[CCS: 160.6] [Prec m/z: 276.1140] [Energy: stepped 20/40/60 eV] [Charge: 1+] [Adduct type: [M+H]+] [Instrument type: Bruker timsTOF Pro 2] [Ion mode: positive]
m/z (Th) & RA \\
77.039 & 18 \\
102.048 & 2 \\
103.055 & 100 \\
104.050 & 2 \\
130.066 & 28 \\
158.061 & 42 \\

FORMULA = C17H13N3O
SMILES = c1ccc(-c2nc(CNc3ccccc3C#N)co2)cc1
